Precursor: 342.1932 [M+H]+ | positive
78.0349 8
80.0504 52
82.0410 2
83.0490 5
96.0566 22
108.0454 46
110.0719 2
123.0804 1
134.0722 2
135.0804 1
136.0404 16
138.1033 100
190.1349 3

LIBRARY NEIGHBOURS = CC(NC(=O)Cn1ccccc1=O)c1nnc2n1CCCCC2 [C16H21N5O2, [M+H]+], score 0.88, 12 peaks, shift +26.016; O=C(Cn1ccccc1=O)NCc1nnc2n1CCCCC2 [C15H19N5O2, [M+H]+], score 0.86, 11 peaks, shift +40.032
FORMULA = C18H23N5O2
PRECURSOR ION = C18H24N5O2+
FRAGMENTS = 190.1349 C11H16N3+, 138.1033 C7H12N3+, 136.0404 C7H6NO2+, 108.0454 C6H6NO+, 96.0566 C4H6N3+, 83.0490 C5H7O+, 80.0504 C5H6N+, 78.0349 C5H4N+
SMILES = O=C(Cn1ccccc1=O)N1CCCC1c1nnc2n1CCCCC2
INSTRUMENT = Bruker timsTOF Pro 2
COLLISION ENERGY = 60 eV
CCS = 176.6
